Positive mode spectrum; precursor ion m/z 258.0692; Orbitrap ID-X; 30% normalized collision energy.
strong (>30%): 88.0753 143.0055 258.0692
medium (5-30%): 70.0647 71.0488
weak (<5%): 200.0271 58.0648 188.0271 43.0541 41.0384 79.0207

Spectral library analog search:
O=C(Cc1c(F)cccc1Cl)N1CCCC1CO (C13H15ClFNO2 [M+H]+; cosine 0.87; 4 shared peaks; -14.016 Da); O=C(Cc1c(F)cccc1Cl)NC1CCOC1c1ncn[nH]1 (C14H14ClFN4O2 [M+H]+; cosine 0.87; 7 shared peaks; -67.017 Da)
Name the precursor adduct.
[M+H]+
Assigned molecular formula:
C12H13ClFNO2
Structure, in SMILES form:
O=C(Cc1c(F)cccc1Cl)N1CC(CO)C1
